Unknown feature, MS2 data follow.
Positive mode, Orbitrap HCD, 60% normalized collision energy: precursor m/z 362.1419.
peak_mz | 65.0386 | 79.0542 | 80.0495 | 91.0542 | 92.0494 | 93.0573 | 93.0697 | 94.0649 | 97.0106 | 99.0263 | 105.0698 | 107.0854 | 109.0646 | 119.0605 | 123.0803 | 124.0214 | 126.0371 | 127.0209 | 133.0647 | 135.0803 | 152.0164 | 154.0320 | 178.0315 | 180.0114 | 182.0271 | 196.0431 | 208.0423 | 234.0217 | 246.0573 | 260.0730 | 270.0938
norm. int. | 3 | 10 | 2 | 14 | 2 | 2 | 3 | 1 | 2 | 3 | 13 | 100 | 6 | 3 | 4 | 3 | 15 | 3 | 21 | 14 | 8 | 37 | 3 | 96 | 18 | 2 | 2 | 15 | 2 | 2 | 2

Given [M+H]+, one obtains M = 362.1419 - 1.0073 = 361.1346 Da.
Against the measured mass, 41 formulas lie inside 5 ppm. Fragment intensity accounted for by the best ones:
C19H23NO4S -0.4 ppm, 97%
C14H24ClN5O2S +1.9 ppm, 99%
C13H24N5O3PS +2.4 ppm, 96%
C12H20FN7O3S +3.8 ppm, 95%
Equally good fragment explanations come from C19H23NO4S and C14H24ClN5O2S. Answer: C19H23NO4S, with -0.4 ppm error and RDBE 9.
Proposed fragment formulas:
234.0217 C11H8NO3S+, loss of C8H16O
182.0271 C8H8NO2S+, loss of C11H16O2
180.0114 C8H6NO2S+, loss of C11H18O2
154.0320 C7H8NOS+, loss of C12H16O3
133.0647 C9H9O+, loss of C10H15NO3S
126.0371 C6H8NS+, loss of C13H16O4
107.0854 C8H11+, loss of C11H13NO4S
Fragment-to-structure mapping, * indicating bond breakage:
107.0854 *C1CC(C)=C(C)CC1*
The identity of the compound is CCOC(=O)c1c(N2C(=O)C3CC(C)=C(C)CC3C2=O)sc(C)c1C, formula C19H23NO4S.
